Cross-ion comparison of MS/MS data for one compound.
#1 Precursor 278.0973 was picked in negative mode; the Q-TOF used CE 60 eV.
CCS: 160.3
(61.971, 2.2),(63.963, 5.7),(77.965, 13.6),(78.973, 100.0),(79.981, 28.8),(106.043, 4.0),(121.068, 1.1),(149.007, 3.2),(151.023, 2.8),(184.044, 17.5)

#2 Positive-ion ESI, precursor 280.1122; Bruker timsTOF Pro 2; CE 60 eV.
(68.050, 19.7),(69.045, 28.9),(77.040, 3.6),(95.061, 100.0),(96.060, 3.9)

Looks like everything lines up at 279.1046 from 278.0973 as [M-H]-, 279.1049 from 280.1122 as [M+H]+ neutral.
{"formula": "C13H17N3O2S", "fragments": "from the [M-H]- precursor, 184.044 C8H10NO2S-, 79.981 H2NO2S-, 78.973 HNO2S-, 77.965 NO2S-, 63.963 O2S-", "smiles": "O=S(=O)(NC(C)c1cc[nH]n1)c1ccccc1CC"}
